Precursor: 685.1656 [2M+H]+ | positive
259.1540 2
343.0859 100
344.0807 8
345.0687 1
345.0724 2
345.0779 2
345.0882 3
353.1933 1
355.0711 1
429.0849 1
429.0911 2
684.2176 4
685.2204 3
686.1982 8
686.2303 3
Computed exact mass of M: 342.0787
Which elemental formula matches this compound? C16H14N4O3S
Assigned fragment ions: 343.0859 C16H15N4O3S+
Instrument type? Bruker timsTOF Pro 2
Collision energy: 20 eV
Collision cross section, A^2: 239.6
